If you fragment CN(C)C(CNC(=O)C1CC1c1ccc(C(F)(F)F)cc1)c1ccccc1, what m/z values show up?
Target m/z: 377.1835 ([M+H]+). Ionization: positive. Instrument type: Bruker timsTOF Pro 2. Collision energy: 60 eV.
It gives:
[pk 77.039 5 = C6H5+, pk 91.055 3 = C7H7+, pk 93.070 4 = C7H9+, pk 103.054 16 = C8H7+, pk 115.054 11 = C9H7+, pk 116.062 29 = C9H8+, pk 120.081 44 = C8H10N+, pk 127.055 100 = C10H7+, pk 144.057 65 = C10H8O+, pk 145.045 23 = C10H6F+, pk 159.042 11 = C8H6F3+, pk 164.044 14, pk 165.052 77 = C10H7F2+, pk 175.036 3 = C11H5F2+, pk 183.042 5 = C10H6F3+, pk 185.058 17 = C10H8F3+, pk 193.046 74 = C11H7F2O+, pk 195.042 71 = C11H6F3+, pk 213.052 7 = C11H8F3O+, pk 223.048 11]
Collision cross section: 197.9
